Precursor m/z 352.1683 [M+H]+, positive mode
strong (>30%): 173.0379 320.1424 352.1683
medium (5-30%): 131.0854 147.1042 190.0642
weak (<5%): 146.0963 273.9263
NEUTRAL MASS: 351.1617
FORMULA: C17H25N3O3S
SMILES: CCC(CNS(=O)(=O)c1c(C)nn(C)c1C)(OC)c1ccccc1
NAME: N-(2-methoxy-2-phenylbutyl)-1,3,5-trimethyl-1H-pyrazole-4-sulfonamide
INSTRUMENT: Orbitrap ID-X
COLLISION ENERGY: NCE 20%
